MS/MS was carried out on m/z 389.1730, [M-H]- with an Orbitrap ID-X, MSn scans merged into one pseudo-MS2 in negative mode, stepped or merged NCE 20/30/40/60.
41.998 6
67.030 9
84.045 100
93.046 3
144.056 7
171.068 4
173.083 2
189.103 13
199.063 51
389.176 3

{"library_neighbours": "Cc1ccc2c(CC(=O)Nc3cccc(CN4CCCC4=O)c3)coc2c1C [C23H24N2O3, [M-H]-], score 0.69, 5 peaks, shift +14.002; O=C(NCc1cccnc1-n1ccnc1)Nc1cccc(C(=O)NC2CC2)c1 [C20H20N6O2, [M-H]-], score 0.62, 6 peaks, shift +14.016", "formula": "C21H22N6O2", "smiles": "c1cc(CN2CCCC2=O)ccc1NC(=O)NCc1ccc(-n2ccnc2)nc1"}
